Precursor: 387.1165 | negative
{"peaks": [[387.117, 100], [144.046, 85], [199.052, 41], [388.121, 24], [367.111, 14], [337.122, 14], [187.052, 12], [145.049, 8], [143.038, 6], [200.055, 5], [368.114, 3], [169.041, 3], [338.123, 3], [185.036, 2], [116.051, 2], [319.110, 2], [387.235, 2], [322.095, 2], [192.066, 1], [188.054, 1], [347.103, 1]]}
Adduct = [M-H]-
Candidate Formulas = C20H18F2N2O4 (+0.8 ppm), C17H22F2N2O4S (-7.9 ppm), C18H20N4O4S (+8.4 ppm); 147 CHNOPSFCl formulas within 10 ppm
Formula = C20H18F2N2O4
Fragments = 367.111 C20H16FN2O4-, 337.122 C19H17N2O4-, 199.052 C11H7N2O2-, 144.046 C9H6NO-, 143.038 C9H5NO-
Neutral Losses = FH (hydrogen fluoride) to 367.111
Smiles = O=c1[nH]cc(C(=O)NCCc2ccc(OC)c(OC(F)F)c2)c2ccccc12
Instrument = Bruker timsTOF Pro 2
Collision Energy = stepped 20/40/60 eV
Ccs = 181.7
